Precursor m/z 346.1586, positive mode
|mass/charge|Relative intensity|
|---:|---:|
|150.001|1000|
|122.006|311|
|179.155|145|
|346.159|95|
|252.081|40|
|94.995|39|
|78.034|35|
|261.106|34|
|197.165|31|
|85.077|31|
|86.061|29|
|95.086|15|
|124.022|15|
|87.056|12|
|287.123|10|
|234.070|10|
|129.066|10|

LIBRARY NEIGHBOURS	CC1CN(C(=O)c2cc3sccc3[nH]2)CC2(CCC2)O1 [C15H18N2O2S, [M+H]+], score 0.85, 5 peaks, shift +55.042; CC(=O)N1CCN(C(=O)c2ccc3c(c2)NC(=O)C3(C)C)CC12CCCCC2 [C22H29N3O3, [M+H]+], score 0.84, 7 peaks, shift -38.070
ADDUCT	[M+H]+
NEUTRAL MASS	345.1511
FORMULA	C18H23N3O2S
FRAGMENTS	252.081 C11H14N3O2S+, 179.155 C11H19N2+, 150.001 C7H4NOS+, 122.006 C6H4NS+, 78.034 C5H4N+
SMILES	CC(=O)N1CCN(C(=O)c2cc3[nH]ccc3s2)CC12CCCCC2
INSTRUMENT	Bruker timsTOF Pro 2
COLLISION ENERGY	stepped 20/40/60 eV
CCS	182.2
